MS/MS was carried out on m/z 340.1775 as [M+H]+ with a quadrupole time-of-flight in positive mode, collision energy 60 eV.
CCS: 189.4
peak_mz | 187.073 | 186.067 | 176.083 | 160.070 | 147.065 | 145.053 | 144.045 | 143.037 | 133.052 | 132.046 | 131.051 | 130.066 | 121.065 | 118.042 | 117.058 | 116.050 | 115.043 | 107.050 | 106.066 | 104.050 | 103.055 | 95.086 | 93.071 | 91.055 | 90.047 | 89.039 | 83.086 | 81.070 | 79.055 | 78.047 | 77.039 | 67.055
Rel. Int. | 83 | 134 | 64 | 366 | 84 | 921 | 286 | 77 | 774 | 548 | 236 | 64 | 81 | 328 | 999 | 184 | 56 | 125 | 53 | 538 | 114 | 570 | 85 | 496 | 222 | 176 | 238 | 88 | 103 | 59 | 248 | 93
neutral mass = 339.1695
precursor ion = C18H22N5O2+
fragments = 132.046 C8H6NO+, 91.055 C7H7+, 90.047 C7H6+, 83.086 C6H11+, 77.039 C6H5+
diagnostic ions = 77.039 = phenyl
formula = C18H21N5O2
rdbe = 11
groups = methoxy, benzene ring
smiles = COc1ccccc1-c1cn(Cc2noc(C3CCCCC3)n2)nn1
